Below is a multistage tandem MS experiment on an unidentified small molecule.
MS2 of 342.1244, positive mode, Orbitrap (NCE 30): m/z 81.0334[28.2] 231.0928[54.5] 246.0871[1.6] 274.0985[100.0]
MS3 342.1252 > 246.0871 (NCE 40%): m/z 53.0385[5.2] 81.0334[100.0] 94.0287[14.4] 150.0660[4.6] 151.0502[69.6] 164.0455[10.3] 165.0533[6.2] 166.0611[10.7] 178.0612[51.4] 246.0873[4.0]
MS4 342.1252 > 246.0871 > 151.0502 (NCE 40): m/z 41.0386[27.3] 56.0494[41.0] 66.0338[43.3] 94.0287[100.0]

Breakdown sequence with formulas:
C18H17FN3O3+ -(C6H5F)-> C12H12N3O3+ -(C5H5NO)-> C7H7N2O2+
Fragmented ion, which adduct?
[M+H]+
Predicted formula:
C18H16FN3O3
In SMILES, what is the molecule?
C1C2=C(C(=O)N1Cc1ccco1)C(c1ccc(F)cc1)NC(=O)N2C
